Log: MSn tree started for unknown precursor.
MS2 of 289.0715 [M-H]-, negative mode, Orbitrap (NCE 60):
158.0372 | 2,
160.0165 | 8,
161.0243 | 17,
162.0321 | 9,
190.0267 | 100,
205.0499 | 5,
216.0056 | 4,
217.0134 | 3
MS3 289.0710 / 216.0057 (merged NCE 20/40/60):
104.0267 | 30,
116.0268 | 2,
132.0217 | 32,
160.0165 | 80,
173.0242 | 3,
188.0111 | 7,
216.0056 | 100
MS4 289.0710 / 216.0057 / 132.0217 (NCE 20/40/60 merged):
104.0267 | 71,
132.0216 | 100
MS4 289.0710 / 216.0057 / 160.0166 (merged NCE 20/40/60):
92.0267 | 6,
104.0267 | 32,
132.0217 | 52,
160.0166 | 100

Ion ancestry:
C15H13O6-, minus C4H9O gives C11H4O5-, minus C2O2 gives C9H4O3-
Formula	C15H14O6
Class	Naphthopyranones
Smiles	COc1cc(O)cc2cc3c(c(O)c12)C(=O)CC(C)(O)O3
Name	O8-Demethylfonsecin B
